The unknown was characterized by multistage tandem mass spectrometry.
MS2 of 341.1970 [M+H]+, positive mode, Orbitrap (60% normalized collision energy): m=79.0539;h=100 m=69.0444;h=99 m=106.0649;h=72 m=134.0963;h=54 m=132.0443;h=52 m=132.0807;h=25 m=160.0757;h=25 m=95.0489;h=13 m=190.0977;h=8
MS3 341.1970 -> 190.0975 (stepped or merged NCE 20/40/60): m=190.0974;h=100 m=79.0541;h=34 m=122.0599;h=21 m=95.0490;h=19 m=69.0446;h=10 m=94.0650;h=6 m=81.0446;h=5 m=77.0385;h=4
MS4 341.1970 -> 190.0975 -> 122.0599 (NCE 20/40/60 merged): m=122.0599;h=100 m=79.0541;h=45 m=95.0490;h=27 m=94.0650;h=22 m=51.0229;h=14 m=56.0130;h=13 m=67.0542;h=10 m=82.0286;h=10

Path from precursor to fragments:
C19H25N4O2+ -(C9H13NO)-> C10H12N3O+ -(C3H4N2)-> C7H8NO+
Which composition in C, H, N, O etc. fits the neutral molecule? C19H24N4O2. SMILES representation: O=C(NC1CC(Cn2cccn2)CC1O)N1CCCc2ccccc21.
